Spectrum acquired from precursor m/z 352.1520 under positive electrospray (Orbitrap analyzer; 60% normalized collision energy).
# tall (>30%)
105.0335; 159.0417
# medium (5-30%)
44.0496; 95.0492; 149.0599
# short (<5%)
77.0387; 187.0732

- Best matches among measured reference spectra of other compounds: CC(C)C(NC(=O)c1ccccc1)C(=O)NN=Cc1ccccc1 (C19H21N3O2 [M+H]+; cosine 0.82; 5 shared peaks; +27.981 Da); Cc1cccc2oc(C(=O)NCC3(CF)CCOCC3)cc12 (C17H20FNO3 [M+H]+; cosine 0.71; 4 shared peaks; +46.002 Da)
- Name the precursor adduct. [M+H]+
- Which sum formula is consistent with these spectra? C19H20F3NO2
- SMILES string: CC(Cc1cccc(C(F)(F)F)c1)NCCOC(=O)c1ccccc1
- Compound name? benfluorex
